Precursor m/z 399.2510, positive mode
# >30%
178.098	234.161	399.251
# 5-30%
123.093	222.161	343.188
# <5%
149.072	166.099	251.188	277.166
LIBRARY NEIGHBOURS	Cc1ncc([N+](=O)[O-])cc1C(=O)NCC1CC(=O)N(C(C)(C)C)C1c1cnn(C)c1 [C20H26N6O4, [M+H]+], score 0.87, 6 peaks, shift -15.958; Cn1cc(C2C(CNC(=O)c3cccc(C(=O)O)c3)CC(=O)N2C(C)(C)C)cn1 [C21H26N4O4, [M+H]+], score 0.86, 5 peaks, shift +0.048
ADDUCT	[M+H]+
CANDIDATE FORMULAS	C19H39ClO6 (+0.5 ppm), C21H30N6O2 (+1.8 ppm), C18H34N6O2S (-6.7 ppm); 53 CHNOPSFCl formulas within 10 ppm
FORMULA	C21H30N6O2
FRAGMENTS	343.188 C17H23N6O2+, 234.161 C13H20N3O+, 222.161 C12H20N3O+, 178.098 C9H12N3O+, 123.093 C7H11N2+
SMILES	C(C)(C)(C)N1C(=O)CC(CNC(=O)NC(C)c2cccnc2)C1c1cnn(C)c1
INSTRUMENT	Bruker timsTOF Pro 2
COLLISION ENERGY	20 eV
CCS	195.1
